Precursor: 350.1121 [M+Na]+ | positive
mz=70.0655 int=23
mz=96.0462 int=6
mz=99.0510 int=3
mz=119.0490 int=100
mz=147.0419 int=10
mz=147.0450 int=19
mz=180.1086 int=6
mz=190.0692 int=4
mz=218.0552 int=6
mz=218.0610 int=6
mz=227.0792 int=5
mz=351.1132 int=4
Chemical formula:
C17H17N3O4
For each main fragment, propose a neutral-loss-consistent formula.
147.0450 C9H7O2+, 119.0490 C8H7O+, 70.0655 C4H8N+
Q: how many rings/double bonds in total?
11
Output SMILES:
Cc1nc(C2CCCN2C(=O)C2Cc3ccccc3C(=O)O2)no1
Which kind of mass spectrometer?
Bruker timsTOF Pro 2
CE:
40 eV
Collision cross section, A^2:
179.2
